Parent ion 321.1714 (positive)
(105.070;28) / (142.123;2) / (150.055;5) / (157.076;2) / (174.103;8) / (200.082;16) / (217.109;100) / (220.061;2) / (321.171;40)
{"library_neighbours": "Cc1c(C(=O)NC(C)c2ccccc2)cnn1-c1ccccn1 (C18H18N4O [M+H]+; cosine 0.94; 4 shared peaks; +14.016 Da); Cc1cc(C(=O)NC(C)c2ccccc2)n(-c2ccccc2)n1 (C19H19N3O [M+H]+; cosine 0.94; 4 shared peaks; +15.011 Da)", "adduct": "[M+H]+", "formula": "C19H20N4O", "fragments": "217.109 C11H13N4O+, 200.082 C11H10N3O+, 174.103 C10H12N3+, 105.070 C8H9+", "groups": "urea, benzene ring, imidazole", "smiles": "CC(NC(=O)NCc1ccccc1-n1ccnc1)c1ccccc1", "instrument": "Orbitrap ID-X", "collision_energy": "20% (normalized)"}
